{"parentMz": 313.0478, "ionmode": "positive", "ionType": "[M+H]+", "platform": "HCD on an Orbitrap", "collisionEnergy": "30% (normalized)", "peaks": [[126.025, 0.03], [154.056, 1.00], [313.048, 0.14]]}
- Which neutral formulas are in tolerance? C10H10Cl2N8 (-0.1 ppm), C13H13FN2O2S2 (+0.9 ppm), C12H12N2O6S (-3.5 ppm), C9H14Cl2N4O4 (+4.2 ppm); 46 CHNOPSFCl formulas within 5 ppm
- Formula: C13H13FN2O2S2
- Molecular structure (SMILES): O=S(=O)(Nc1nc2c(s1)CCCC2)c1ccc(F)cc1
